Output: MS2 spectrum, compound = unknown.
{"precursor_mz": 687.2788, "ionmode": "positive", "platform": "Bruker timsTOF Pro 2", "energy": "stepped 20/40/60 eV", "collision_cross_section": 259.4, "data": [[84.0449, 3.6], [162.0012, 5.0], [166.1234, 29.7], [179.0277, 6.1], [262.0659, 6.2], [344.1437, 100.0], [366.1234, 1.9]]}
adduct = [2M+H]+
formula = C18H21N3O2S
smiles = O=C(NC1CC(=O)N(C2CCCCC2)C1)c1cnc2ccsc2c1
name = N-(1-cyclohexyl-5-oxopyrrolidin-3-yl)thieno[3,2-b]pyridine-6-carboxamide
